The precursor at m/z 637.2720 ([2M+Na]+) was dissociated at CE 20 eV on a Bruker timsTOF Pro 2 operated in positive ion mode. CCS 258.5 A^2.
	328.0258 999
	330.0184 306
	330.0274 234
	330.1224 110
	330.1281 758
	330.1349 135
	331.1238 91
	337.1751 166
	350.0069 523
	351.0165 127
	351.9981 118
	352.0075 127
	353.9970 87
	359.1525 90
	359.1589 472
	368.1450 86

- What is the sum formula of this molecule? C16H21NO5
- Proposed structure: COc1ccc(C(=O)NC2(C(=O)O)CCCCC2)c(OC)c1
